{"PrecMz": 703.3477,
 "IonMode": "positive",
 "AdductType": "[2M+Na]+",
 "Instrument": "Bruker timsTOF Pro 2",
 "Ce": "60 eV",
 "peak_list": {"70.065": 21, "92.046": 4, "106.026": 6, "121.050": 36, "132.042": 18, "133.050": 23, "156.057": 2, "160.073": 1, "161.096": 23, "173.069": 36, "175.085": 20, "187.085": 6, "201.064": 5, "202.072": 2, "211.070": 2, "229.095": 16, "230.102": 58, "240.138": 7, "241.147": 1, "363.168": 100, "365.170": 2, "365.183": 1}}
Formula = C20H24N2O3
Fragments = 363.168 C20H24N2NaO3+; 240.138 C16H18NO+; 229.095 C11H14N2NaO2+; 175.085 C8H12N2NaO+; 173.069 C8H10N2NaO+; 161.096 C11H13O+; 132.042 C6H7NNaO+; 70.065 C4H8N+
Groups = amide; benzene ring; pyrrolidine
Smiles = Cc1cc(C2CCCN2C(=O)C(C)Oc2ccc3c(c2)CCC3)no1
